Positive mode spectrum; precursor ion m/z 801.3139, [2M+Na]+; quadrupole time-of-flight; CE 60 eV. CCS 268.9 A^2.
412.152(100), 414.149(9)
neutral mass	389.1619
formula	C19H24ClN5O2
